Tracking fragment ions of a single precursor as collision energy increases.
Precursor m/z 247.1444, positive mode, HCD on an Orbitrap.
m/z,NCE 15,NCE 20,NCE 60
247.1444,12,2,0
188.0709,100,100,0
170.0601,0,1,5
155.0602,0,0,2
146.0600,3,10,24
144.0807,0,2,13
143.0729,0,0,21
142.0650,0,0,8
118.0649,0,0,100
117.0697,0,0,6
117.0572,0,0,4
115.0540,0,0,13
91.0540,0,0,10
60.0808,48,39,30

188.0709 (C11H10NO2+) rules the low-energy spectrum, and 118.0649 (C8H8N+) rules the high-energy one.
{"adduct": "[M]+", "fragments": "188.0709 C11H10NO2+; 144.0807 C10H10N+; 143.0729 C10H9N+; 118.0649 C8H8N+; 115.0540 C9H7+; 60.0808 C3H10N+", "formula": "C14H19N2O2+", "class": "Amino acids, peptides, and analogues", "np_class": "Alkaloids > Tryptophan alkaloids", "name": "Hypaphorine", "smiles": "C[N+](C)(C)C(Cc1c[nH]c2ccccc12)C(=O)O", "reported_from": "Erythrina suberosa, Pisolithus tinctorius, Pisolithus arhizus, Erythrina verna, among others"}
